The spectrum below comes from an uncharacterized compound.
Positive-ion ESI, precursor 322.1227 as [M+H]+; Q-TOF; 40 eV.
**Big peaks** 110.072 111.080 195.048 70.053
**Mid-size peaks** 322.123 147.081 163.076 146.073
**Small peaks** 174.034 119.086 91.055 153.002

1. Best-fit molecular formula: C15H19N3O3S
2. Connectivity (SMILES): Cc1n[nH]c(C)c1NS(=O)(=O)c1ccc2c(c1)CC(C)(C)O2
3. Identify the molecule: N-(3,5-dimethyl-1H-pyrazol-4-yl)-2,2-dimethyl-2,3-dihydro-1-benzofuran-5-sulfonamide
